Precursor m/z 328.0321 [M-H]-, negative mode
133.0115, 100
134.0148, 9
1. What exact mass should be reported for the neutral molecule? 329.0392
2. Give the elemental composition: C13H15NO5S2
3. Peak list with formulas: 133.0115 C8H5S-
4. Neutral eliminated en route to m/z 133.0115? C5H9NO5S
5. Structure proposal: COC(=O)C(C)(CO)NS(=O)(=O)c1csc2ccccc12
6. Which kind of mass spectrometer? Bruker timsTOF Pro 2
7. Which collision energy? 60 eV
8. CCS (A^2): 241.9
